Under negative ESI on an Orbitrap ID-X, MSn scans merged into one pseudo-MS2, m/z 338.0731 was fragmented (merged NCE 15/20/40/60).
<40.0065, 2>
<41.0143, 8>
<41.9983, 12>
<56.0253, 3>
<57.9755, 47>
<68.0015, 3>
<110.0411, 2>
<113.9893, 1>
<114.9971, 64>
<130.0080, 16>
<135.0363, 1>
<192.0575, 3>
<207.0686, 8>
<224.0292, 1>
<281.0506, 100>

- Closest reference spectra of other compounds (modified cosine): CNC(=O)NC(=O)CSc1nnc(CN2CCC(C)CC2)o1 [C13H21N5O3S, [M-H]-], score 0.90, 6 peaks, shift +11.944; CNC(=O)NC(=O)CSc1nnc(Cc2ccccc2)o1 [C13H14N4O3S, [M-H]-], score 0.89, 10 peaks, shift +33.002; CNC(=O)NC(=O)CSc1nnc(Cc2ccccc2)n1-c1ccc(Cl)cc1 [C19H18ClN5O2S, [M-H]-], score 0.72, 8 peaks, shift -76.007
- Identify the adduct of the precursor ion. [M-H]-
- Formulas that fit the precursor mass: C13H14FN5O3S (+0.7 ppm), C9H19F2NO8S (+1.3 ppm), C10H15F2N5O4S (-2.7 ppm); 48 CHNOPSFCl formulas within 5 ppm
- Which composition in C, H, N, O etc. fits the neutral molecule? C13H14FN5O3S
- Groups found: amide; imide; aniline nitrogen; urea; thioether; benzene ring; aryl fluoride
- Assigned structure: CNC(=O)NC(=O)CSc1nnc(CNc2ccc(F)cc2)o1
